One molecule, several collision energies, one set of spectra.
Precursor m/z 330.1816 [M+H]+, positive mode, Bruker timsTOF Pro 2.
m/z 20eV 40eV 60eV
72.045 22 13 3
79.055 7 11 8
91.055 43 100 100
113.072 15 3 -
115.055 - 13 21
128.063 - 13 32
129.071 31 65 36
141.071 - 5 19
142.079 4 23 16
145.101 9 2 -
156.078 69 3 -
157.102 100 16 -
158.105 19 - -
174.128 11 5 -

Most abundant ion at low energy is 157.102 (C12H13+); at high energy it is 91.055 (C7H7+).
Assign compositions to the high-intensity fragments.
174.128 C12H16N+; 157.102 C12H13+; 156.078 C6H10N3O2+; 142.079 C11H10+; 141.071 C11H9+; 129.071 C10H9+; 128.063 C10H8+; 115.055 C9H7+
Q: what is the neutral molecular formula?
C18H23N3O3
In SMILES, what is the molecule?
Cc1noc(C)c1NC(=O)NC(c1ccccc1)C1(CO)CCC1
